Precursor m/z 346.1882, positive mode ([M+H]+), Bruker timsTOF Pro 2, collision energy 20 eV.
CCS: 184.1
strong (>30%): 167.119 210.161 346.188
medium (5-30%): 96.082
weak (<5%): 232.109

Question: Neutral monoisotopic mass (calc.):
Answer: 345.1801
Question: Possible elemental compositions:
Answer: C17H23N5O3 (+2.4 ppm), C12H21F2N9O (-8.1 ppm), C10H28FN7OS2 (+8.2 ppm), C11H28ClN5O5 (+8.8 ppm); 36 CHNOPSFCl formulas within 10 ppm
Question: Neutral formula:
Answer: C17H23N5O3
Question: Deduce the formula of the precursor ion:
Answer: C17H24N5O3+
Question: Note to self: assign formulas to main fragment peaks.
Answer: 210.161 C11H20N3O+; 167.119 C9H15N2O+; 96.082 C6H10N+
Question: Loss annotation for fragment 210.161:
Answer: C6H4N2O2
Question: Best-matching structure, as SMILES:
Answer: C1(=O)N(CC)CCN1C1CCN(Cc2nc(-c3ccoc3)no2)CC1
